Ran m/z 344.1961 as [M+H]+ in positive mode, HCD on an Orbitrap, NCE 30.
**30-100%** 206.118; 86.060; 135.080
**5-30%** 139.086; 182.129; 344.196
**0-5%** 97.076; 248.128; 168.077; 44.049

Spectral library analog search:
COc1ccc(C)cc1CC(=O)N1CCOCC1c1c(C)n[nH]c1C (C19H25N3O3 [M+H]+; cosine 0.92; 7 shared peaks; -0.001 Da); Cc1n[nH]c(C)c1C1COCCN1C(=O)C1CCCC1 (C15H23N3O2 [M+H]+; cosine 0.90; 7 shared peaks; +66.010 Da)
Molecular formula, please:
C19H25N3O3
Can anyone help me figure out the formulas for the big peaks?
206.118 C12H16NO2+, 182.129 C9H16N3O+, 139.086 C7H11N2O+, 135.080 C9H11O+, 86.060 C4H8NO+
Notes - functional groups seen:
amide, methoxy, benzene ring, morpholine, pyrazole
Structure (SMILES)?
COc1cc(CC(=O)N2CCOCC2c2c(C)n[nH]c2C)ccc1C
